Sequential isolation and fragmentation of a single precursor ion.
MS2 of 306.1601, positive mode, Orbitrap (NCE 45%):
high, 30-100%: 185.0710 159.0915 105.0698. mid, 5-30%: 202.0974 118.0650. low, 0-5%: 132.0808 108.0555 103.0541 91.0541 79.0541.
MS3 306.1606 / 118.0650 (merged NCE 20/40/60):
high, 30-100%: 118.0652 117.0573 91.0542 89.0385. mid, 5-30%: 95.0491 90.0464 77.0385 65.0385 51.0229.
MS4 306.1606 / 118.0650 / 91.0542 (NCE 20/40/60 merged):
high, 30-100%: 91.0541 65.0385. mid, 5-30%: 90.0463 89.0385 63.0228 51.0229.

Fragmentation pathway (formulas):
C19H20N3O+, minus C11H12N2O gives C8H8N+, minus CHN gives C7H7+
adduct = [M+H]+
formula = C19H19N3O
smiles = Cc1cc(C(=O)NC(C)c2ccccc2)n(-c2ccccc2)n1
